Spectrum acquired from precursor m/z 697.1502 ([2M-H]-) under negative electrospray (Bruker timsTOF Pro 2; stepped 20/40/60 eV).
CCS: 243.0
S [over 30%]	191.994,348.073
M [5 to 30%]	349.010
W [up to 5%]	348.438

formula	C14H17F2NO5S
smiles	O=C(O)C(CNS(=O)(=O)c1ccc(F)c(F)c1)C1CCOCC1
name	3-(3,4-difluorobenzenesulfonamido)-2-(oxan-4-yl)propanoic acid
